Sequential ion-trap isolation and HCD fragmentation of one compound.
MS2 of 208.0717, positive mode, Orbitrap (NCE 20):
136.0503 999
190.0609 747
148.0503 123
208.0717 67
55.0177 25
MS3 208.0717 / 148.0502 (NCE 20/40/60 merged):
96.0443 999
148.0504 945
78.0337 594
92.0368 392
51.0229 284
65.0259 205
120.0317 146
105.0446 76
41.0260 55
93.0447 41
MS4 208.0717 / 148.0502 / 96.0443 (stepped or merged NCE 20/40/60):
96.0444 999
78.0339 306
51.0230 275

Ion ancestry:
C9H10N3O3+, minus C2H4O2 gives C7H6N3O+, minus C2N2 gives C5H6NO+
ADDUCT: [M+H]+
FORMULA: C9H9N3O3
SMILES: O=C(O)CCn1nc2ccccn2c1=O
